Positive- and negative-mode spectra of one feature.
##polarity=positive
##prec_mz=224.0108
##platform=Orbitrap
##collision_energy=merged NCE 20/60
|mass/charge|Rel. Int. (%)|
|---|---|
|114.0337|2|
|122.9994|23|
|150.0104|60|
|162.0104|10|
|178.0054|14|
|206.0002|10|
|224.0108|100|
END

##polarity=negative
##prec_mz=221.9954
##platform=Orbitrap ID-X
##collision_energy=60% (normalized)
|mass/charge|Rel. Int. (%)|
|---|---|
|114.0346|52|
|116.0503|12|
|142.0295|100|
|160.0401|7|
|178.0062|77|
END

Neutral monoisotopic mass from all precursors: 223.0035 from 224.0108 as [M+H]+, 223.0027 from 221.9954 as [M-H]-.
Formula: C10H6ClNO3
Fragments: from the [M-H]- precursor, 178.0062 C9H5ClNO-; 142.0295 C9H4NO-; 114.0346 C8H4N-
Smiles: O=C(O)c1c[nH]c2ccc(Cl)cc2c1=O
